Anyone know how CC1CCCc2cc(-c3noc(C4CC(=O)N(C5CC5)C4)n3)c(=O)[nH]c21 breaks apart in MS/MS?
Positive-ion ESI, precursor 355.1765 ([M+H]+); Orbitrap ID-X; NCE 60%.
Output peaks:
tall, 30-100%: m/z 189.0897	204.1134
medium, 5-30%: m/z 70.0648	84.0441	96.0805	124.0755	148.0504	188.0820
short, 0-5%: m/z 41.0384	53.0020	55.0176	56.0492	68.0492	79.0539	80.0492	81.0696	149.1072	159.0916	176.0820	186.1027
